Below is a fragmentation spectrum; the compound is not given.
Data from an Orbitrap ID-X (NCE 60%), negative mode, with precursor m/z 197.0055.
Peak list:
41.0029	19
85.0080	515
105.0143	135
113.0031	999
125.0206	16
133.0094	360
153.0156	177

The [M-H]- assignment implies a neutral mass of 197.0055 + 1.0073 = 198.0128 Da.
Formula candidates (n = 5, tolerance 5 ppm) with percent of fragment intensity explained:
C9H4F2O3 -0.4 ppm, 100%
C6H9Cl2FN2 +0.5 ppm, 16%
C5H3FN6S +1.9 ppm, 23%
C4H5ClF2N4O +3.9 ppm, 91%
Annotation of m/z 153.0156 as C8H3F2O- requires C9H4F2O3; C4H5ClF2N4O cannot supply it.
We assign C9H4F2O3, which fits the MS/MS peaks best (-0.4 ppm; RDBE = 7).
Formulas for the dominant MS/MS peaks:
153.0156 C8H3F2O-, loss of carbon dioxide (CO2)
133.0094 C8H2FO-, loss of CHFO2
113.0031 C8HO-, loss of CH2F2O2
105.0143 C7H2F-, loss of C2HFO3
Bond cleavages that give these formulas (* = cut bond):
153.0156 *c1coc2cc(F)cc(F)c12
This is 4,6-difluoro-1-benzofuran-3-carboxylic acid (C9H4F2O3): O=C(O)c1coc2cc(F)cc(F)c12
Be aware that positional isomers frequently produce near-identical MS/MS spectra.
